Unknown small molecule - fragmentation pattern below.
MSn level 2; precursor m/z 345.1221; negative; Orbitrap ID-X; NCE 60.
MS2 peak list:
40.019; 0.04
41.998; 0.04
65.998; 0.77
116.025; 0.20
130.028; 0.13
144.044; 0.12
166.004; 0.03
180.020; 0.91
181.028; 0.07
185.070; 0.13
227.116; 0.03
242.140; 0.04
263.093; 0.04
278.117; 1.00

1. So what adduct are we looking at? [M-H]-
2. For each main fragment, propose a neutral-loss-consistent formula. 278.117 C13H17ClN5-; 185.070 C9H7N5-; 130.028 C6H2N4-; 116.025 C6H2N3-; 65.998 C3NO-
3. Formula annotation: C16H19ClN6O
4. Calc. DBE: 10
5. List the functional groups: amide, nitrile, piperidine, pyrimidine, aryl chloride
6. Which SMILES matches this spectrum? CC1CCN(C(=O)CC#N)CC1N(C)c1nc(Cl)nc2[nH]ccc12
